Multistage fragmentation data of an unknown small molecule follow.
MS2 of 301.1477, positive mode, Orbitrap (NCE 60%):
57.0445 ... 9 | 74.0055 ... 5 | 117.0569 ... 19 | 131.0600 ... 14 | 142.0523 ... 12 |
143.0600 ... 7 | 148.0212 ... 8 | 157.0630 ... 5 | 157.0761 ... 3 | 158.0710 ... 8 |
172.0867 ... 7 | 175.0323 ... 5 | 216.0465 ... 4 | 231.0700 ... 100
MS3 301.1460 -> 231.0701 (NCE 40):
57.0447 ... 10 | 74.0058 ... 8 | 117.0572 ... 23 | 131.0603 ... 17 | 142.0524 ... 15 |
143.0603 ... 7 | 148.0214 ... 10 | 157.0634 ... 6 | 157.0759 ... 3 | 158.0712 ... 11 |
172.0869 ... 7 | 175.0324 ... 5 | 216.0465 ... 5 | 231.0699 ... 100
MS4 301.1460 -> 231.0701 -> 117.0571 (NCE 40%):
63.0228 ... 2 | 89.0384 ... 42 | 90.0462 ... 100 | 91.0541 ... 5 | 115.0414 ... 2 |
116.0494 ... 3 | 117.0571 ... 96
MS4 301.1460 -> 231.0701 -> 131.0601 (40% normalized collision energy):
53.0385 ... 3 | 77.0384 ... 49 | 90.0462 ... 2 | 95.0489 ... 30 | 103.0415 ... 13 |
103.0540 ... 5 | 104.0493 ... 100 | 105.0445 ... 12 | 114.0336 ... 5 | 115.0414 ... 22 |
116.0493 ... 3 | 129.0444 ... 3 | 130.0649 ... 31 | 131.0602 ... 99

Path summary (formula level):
C16H21N4S+ -(C5H10)-> C11H11N4S+ -(C3H4N3S)-> C8H7N+
Q: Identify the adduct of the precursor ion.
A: [M+H]+
Q: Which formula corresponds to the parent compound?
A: C16H20N4S
Q: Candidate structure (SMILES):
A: CC(C)CCSc1nnc(-c2c[nH]c3ccccc23)n1C
